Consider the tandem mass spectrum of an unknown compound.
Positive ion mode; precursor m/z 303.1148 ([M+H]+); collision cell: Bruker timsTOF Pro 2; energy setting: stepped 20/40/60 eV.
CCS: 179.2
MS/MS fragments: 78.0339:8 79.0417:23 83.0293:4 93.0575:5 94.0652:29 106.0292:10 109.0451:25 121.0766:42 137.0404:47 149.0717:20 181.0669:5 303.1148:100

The [M+H]+ assignment implies a neutral mass of 303.1148 - 1.0073 = 302.1075 Da.
formula_candidates=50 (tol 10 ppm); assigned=C16H15FN2O3; error=+2.8 ppm; rdbe=10
MS2 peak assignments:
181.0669 C10H10FO2+, loss of C6H6N2O
137.0404 C8H6FO+, loss of C8H10N2O2
121.0766 C7H9N2+, loss of C9H7FO3
109.0451 C7H6F+, loss of C9H10N2O3; fluorobenzyl
106.0292 C6H4NO+, loss of C10H12FNO2
79.0417 C5H5N+, loss of C11H11FNO3
78.0339 C5H4N+, loss of C11H12FNO3
Proposed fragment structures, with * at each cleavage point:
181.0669 *CCOC(=O)c1cc(C)cc(F)c1
137.0404 *C(=O)c1cc(C)cc(F)c1
109.0451 *c1cc(C)cc(F)c1
106.0292 *C(=O)c1ccncc1
The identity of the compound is Cc1cc(F)cc(C(=O)OCCNC(=O)c2ccncc2)c1, formula C16H15FN2O3.
